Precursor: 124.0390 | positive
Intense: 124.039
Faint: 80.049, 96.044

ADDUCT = [M+H]+
NEUTRAL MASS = 123.0320
FORMULA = C6H5NO2
FRAGMENTS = 80.049 C5H6N+
CLASS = Organoheterocyclic compounds > Pyridines and derivatives > Pyridinecarboxylic acids and derivatives
NAME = nicotinic acid
SMILES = O=C(O)c1cccnc1
REPORTED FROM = Homo sapiens, Angelica sinensis and others
INSTRUMENT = Orbitrap ID-X
COLLISION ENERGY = NCE 20
